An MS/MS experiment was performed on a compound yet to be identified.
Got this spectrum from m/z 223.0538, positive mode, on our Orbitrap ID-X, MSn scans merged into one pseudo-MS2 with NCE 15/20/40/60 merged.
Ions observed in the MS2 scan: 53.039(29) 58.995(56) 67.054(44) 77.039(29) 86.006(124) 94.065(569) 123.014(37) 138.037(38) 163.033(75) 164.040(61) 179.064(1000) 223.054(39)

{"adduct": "[M+H]+", "formula": "C10H10N2O2S", "smiles": "Cc1cc(C(=O)O)c(C)n1-c1nccs1", "name": "2,5-dimethyl-1-(1,3-thiazol-2-yl)-1H-pyrrole-3-carboxylic acid"}
